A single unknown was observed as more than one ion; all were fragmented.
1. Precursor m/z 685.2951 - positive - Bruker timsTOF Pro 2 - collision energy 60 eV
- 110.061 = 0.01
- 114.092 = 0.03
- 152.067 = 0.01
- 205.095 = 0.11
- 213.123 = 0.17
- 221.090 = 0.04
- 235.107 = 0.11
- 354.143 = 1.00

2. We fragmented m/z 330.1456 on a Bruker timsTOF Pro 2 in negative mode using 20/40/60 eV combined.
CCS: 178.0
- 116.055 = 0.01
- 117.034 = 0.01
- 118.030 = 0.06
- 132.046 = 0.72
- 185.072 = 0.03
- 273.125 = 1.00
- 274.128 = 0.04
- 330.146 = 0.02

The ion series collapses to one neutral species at 331.1529 from 685.2951 as [2M+Na]+; 331.1529 from 330.1456 as [M-H]-.
Give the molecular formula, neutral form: C17H21N3O4
Main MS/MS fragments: from the [M-H]- precursor, 273.125 C15H17N2O3-; 185.072 C11H9N2O-; 132.046 C8H6NO-; 118.030 C7H4NO-
Structure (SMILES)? CNC(=O)C1(COC)CCCN1C(=O)COc1ccccc1C#N
